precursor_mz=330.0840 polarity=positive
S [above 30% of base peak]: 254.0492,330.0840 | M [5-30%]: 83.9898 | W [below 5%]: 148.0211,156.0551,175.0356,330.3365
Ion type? [M+H]+. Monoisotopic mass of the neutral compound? 329.0769. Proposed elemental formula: C15H15N5S2. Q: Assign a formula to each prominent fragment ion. 254.0492 C12H8N5S+. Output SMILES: c12ccccc1cc(-c1nn3c(CSCCC)nnc3s1)[nH]2. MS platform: Orbitrap ID-X. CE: 20% (normalized).
